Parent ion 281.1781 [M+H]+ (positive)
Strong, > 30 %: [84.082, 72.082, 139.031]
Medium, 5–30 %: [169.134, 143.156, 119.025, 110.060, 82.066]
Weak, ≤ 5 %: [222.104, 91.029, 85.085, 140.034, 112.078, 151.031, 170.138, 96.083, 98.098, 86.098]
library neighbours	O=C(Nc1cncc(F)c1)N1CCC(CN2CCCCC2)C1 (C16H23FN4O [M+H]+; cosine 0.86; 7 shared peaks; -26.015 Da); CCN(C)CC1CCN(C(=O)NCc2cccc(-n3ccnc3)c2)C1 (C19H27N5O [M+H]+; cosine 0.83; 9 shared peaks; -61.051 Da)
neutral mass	280.1699
formula	C14H21FN4O
groups	tertiary amine; urea; pyridine; pyrrolidine; aryl fluoride
smiles	CCN(C)CC1CCN(C(=O)Nc2ccncc2F)C1
instrument	Bruker timsTOF Pro 2
collision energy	40 eV
ccs	162.6
